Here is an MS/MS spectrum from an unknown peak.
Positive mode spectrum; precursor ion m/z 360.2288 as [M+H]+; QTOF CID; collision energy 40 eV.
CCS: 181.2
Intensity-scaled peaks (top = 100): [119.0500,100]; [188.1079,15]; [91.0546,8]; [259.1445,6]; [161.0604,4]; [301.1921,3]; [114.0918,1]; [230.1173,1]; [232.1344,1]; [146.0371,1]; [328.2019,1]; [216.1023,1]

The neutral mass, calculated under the [M+H]+ assumption, is 360.2288 - 1.0073 = 359.2215 Da.
Got 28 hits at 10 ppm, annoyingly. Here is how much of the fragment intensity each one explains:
C17H30FN3O4 -1.4 ppm, 94%
C20H29N3O3 +1.8 ppm, 100%
C13H26FN9O2 +6.1 ppm, 97%
C16H25N9O +9.2 ppm, 97%
C25H29NO -9.4 ppm, 89%
Fragment-based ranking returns C20H29N3O3; error = +1.8 ppm, RDBE = 8.
Key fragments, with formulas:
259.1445 C15H19N2O2+, loss of C5H11NO
188.1079 C12H14NO+, loss of C8H16N2O2
119.0500 C8H7O+, loss of C12H23N3O2
91.0546 C7H7+, loss of C13H23N3O3; benzyl/tropylium
Annotation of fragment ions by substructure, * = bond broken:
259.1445 *Cc1cccc(C(=O)N2CCCC2(C*)C(=O)NC)c1
188.1079 *C(=O)c1cccc(CN2CCCC2)c1
119.0500 *Cc1cccc(C(*)=O)c1
91.0546 *Cc1cccc(*)c1
Matched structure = 2-(methoxymethyl)-N-methyl-1-{3-[(pyrrolidin-1-yl)methyl]benzoyl}pyrrolidine-2-carboxamide, C20H29N3O3, N(C)C(=O)C1(COC)CCCN1C(=O)c1cccc(CN2CCCC2)c1
